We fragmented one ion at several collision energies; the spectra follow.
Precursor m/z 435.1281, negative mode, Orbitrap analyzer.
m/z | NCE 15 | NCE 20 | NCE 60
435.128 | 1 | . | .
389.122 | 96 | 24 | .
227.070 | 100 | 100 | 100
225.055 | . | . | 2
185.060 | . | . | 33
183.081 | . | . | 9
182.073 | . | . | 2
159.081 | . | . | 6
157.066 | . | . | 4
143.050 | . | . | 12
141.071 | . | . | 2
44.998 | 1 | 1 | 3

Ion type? [M+HCOO]-
Which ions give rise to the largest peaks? 227.070 C14H11O3-; 143.050 C10H7O-
Q: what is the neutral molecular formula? C20H22O8
Biosynthetic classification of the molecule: Shikimates and Phenylpropanoids > Stilbenoids > Monomeric stilbenes
Please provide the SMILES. C(=Cc1ccc(O)cc1)c1cc(O)cc(OC2OC(CO)C(O)C(O)C2O)c1
What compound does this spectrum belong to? Resveratrol 3-Glucoside
